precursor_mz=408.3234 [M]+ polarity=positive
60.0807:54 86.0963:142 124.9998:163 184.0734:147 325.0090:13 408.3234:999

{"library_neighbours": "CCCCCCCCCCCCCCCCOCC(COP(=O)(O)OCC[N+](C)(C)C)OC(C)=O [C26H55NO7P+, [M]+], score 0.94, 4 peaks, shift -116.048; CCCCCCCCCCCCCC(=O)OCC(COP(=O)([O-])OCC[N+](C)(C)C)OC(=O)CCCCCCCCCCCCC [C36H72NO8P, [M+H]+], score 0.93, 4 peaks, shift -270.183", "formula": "C21H47NO4P+", "class": "Organonitrogen compounds / Quaternary ammonium salts", "groups": "quaternary ammonium, phosphate, long alkyl chain", "name": "Miltefosine", "smiles": "CCCCCCCCCCCCCCCCOP(=O)(O)OCC[N+](C)(C)C", "reported_from": "Xenorhabdus nematophila, Carica papaya", "instrument": "Orbitrap ID-X", "collision_energy": "20% (normalized)"}
